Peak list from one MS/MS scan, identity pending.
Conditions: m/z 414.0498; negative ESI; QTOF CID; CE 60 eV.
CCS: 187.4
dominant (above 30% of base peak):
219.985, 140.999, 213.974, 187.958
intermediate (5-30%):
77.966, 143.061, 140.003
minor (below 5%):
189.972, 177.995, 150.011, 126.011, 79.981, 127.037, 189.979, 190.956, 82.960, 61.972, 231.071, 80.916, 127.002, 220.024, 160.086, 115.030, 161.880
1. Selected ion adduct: [M-H]-
2. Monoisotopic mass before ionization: 415.0569
3. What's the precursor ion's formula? C17H15ClF2N3O3S-
4. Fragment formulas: 219.985 C7H7ClNO3S-; 213.974 C8H5ClNO2S-; 187.958 C6H3ClNO2S-; 143.061 C9H7N2-; 77.966 NO2S-
5. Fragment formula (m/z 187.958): C6H3ClNO2S-
6. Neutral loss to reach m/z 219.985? C10H8F2N2
7. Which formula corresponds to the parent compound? C17H16ClF2N3O3S
8. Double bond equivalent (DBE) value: 10
9. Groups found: methoxy; sulfonamide; benzene ring; imidazole; aryl chloride
10. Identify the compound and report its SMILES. COc1cc(Cl)ccc1S(=O)(=O)NC(C)c1nc2ccccc2n1C(F)F
